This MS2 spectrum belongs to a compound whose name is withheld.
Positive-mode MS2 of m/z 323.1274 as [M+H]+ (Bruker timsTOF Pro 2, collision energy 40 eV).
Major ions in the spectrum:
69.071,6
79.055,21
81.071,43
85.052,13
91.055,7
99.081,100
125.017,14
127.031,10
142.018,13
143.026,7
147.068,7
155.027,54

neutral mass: 322.1197
precursor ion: C15H20ClN4O2+
fragments: 155.027 C8H8ClO+; 127.031 C7H8Cl+; 125.017 C7H6Cl+; 99.081 C6H11O+; 91.055 C7H7+; 85.052 C2H5N4+; 81.071 C6H9+; 79.055 C6H7+
diagnostic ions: 125.017 = chlorobenzyl
formula: C15H19ClN4O2
rdbe: 8
groups: benzene ring; aryl chloride
smiles: c1c(C)ccc(OCc2nnnn2CC2CCOCC2)c1Cl
